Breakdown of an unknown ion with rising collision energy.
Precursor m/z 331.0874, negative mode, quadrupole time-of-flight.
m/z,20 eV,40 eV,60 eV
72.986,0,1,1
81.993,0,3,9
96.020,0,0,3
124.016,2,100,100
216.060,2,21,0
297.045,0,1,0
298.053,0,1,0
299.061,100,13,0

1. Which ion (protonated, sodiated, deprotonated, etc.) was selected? [M-H]-
2. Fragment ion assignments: 299.061 C14H11N4O2S-, 216.060 C11H10N3S-
3. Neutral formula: C15H16N4O3S
4. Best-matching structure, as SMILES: COC(=O)NCC(=O)Nc1nnc(C2(c3ccccc3)CC2)s1
